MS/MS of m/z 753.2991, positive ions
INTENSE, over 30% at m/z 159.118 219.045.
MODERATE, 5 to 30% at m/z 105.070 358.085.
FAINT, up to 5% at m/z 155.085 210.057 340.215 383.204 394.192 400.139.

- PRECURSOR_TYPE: [2M+H]+
- Give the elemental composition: C19H24N2O4S
- Major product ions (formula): 159.118 C12H15+, 105.070 C8H9+
- Contained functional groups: amide; sulfonamide; benzene ring; furan
- Predicted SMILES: o1cc(C(=O)NC2(c3cccc(C)c3)CCCC2)cc1S(=O)(=O)N(C)C
- State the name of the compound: 5-(dimethylsulfamoyl)-N-[1-(3-methylphenyl)cyclopentyl]furan-3-carboxamide
- Instrument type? Bruker timsTOF Pro 2
- Collision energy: 60 eV
- CCS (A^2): 262.5
